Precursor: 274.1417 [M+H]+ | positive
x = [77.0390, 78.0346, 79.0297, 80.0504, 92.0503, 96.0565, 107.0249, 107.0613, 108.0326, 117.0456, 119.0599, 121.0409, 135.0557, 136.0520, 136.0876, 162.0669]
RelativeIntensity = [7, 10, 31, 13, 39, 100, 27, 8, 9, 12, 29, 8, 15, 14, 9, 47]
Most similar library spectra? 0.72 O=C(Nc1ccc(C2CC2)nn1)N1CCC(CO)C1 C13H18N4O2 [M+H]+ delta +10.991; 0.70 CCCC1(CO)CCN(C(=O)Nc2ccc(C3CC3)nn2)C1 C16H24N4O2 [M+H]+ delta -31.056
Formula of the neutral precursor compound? C12H15N7O
Parent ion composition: C12H16N7O+
Unsaturation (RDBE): 9
Moieties: urea
Which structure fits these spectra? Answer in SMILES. C(C)(NC(=O)Nc1ccc(C2CC2)nn1)c1nc[nH]n1
Instrument: Bruker timsTOF Pro 2
CE: 60 eV
CCS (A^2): 164.0
